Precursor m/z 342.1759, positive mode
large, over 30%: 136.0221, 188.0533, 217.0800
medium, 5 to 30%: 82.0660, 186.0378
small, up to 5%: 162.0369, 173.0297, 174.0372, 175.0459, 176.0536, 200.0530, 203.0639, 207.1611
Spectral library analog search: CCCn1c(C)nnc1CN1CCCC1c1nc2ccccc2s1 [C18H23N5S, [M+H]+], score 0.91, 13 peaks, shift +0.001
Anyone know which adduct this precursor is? [M+H]+
Formulas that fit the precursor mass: C12H22F3N5O3 (+3.4 ppm), C18H23N5S (+3.5 ppm), C16H25FN3O2P (+5.2 ppm), C15H27N5S2 (-6.3 ppm), C12H28N3O6P (-8.6 ppm); 37 CHNOPSFCl formulas within 10 ppm
Deduce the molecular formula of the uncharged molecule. C18H23N5S
Precursor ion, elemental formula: C18H24N5S+
Major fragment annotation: 217.0800 C12H13N2S+; 188.0533 C11H10NS+; 136.0221 C7H6NS+
What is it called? 2-(1-{[1-(2-methylpropyl)-1H-1,2,4-triazol-5-yl]methyl}pyrrolidin-2-yl)-1,3-benzothiazole
What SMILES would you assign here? CC(C)Cn1ncnc1CN1CCCC1c1nc2ccccc2s1
Instrument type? Bruker timsTOF Pro 2
Collision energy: 40 eV
